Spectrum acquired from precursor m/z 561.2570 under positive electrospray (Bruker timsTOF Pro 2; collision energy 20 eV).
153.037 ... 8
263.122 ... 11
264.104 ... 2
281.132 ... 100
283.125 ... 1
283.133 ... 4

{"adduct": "[2M+H]+", "neutral_mass": "280.1245", "formula": "C14H20N2O2S", "groups": "amide; lactam; thiophene", "smiles": "CCc1sc(C(=O)NC2CCNC(=O)CC2)cc1C"}
